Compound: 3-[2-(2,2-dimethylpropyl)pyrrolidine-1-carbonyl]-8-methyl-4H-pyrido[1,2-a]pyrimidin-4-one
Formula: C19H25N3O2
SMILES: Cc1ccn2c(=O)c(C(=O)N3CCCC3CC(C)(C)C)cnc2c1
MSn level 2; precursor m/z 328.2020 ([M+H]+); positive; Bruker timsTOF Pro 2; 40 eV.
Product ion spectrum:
- strong (30-100%): 92.0501 [C6H6N+], 119.0611 [C7H7N2+], 187.0509 [C10H7N2O2+]
